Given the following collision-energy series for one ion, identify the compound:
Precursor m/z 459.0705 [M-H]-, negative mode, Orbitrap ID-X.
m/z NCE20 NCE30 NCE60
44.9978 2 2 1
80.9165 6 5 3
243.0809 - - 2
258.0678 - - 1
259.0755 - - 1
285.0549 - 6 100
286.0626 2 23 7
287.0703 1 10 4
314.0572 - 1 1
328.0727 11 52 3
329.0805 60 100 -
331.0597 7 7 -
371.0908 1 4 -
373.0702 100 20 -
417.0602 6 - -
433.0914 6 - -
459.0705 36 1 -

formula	C25H16O9
class	1-benzopyrans
smiles	CC(=O)Oc1ccc2c(c1)Oc1cc(OC(C)=O)ccc1C21OC(=O)c2ccc(C(=O)O)cc21
name	6-Carboxyfluorescein diacetate
